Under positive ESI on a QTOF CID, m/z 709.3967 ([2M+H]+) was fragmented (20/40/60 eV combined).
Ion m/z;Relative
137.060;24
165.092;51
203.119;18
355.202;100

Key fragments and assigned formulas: 355.202 C21H27N2O3+; 165.092 C10H13O2+; 137.060 C8H9O2+. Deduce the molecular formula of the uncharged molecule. C21H26N2O3. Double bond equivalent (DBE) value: 10. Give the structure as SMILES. CCOc1ccc(CNC(=O)NC2Cc3ccccc3C2C)cc1OC.
